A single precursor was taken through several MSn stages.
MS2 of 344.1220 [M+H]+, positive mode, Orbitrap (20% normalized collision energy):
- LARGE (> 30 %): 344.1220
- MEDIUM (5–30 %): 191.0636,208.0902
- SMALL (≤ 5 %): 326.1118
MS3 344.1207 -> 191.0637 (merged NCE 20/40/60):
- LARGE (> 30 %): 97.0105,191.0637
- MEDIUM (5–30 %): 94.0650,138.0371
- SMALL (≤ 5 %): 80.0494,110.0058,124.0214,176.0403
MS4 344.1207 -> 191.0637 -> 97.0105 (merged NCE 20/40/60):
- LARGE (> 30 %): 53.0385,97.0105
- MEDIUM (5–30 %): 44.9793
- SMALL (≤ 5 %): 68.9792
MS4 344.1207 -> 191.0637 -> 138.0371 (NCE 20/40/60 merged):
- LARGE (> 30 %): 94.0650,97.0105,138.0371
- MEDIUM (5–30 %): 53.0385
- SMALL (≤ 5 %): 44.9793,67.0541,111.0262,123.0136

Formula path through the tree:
C18H19FN3OS+ -(C8H8FNO)-> C10H11N2S+ -(C3H3N)-> C7H8NS+
Neutral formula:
C18H18FN3OS
Proposed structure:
Cn1cc(-c2cccs2)nc1CCNC(=O)Cc1ccc(F)cc1
